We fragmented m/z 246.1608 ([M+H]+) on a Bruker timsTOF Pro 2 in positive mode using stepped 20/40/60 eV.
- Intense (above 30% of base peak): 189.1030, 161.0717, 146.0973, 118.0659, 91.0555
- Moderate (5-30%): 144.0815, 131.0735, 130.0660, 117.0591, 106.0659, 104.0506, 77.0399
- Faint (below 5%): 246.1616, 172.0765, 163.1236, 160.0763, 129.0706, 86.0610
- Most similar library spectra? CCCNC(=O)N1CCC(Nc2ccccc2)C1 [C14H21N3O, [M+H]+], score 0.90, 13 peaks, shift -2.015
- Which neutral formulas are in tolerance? C11H20FN3O2 (-1.8 ppm), C14H19N3O (+2.9 ppm), C7H16FN9 (+9.2 ppm); 6 CHNOPSFCl formulas within 10 ppm
- Formula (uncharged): C14H19N3O
- Hydrogen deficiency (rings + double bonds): 7
- Deduced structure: O=C(NC1CC1)N1CCC(Nc2ccccc2)C1
